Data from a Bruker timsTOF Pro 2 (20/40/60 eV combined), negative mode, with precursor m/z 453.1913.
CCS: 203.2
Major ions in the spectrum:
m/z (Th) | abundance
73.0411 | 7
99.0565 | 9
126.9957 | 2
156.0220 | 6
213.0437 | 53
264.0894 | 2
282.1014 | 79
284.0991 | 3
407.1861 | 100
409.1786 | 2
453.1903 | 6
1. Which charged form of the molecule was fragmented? [M+HCOO]-
2. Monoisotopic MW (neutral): 408.1928
3. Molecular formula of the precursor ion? C21H30ClN4O5-
4. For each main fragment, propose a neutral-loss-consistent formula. 407.1861 C20H28ClN4O3-, 282.1014 C13H17ClN3O2-, 99.0565 C4H7N2O-
5. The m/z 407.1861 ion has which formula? C20H28ClN4O3-
6. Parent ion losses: CH2O2 (formic acid from the adduct) to 407.1861
7. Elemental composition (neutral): C20H29ClN4O3
8. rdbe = 8
9. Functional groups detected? amide, aniline nitrogen, urea, benzene ring, morpholine, aryl chloride
10. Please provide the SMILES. c1c(Cl)ccc(N2CCOCC2)c1CNC(=O)CNC(=O)NCC1CCCC1
